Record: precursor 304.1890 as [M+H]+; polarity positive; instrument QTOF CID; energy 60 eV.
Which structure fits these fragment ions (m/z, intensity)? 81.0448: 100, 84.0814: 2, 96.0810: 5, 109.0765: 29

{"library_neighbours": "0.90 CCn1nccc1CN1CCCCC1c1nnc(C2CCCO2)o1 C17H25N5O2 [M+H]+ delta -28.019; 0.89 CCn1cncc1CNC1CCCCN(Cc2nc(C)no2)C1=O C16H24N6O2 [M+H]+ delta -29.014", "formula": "C14H21N7O", "fragments": "109.0765 C6H9N2+, 96.0810 C6H10N+, 81.0448 C4H5N2+", "groups": "amide; tertiary amine; piperidine; pyrazole", "smiles": "CCn1nccc1CN1CCCC(n2cnc(C(N)=O)n2)C1"}
